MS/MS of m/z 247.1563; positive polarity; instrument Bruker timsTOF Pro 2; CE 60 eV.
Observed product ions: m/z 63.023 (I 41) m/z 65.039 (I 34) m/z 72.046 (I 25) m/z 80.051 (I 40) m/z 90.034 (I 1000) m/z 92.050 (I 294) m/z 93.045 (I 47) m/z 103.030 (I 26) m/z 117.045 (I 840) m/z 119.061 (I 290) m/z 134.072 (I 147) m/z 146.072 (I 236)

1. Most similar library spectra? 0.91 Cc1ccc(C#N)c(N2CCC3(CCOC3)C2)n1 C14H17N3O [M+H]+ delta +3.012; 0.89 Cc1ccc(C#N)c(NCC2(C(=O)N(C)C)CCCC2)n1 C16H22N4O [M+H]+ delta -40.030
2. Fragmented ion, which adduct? [M+H]+
3. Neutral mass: 246.1481
4. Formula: C13H18N4O
5. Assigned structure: CCCNC(=O)CCNc1nc(C)ccc1C#N
